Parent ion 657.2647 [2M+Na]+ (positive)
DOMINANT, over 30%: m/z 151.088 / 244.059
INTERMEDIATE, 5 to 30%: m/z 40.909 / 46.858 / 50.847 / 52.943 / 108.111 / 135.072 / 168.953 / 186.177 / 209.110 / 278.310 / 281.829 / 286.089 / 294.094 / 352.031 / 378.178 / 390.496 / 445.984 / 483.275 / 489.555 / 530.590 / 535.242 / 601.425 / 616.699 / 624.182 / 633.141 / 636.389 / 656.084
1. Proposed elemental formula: C16H19N3O4
2. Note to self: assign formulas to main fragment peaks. 151.088 C8H11N2O+
3. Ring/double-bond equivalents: 9
4. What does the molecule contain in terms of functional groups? carboxylic acid, amide, methoxy, benzene ring, pyrazole
5. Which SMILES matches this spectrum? COc1ccc(NC(=O)CCn2nc(C)cc2C)c(C(=O)O)c1
6. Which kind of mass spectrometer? Bruker timsTOF Pro 2
7. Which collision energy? 60 eV
8. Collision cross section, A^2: 237.0
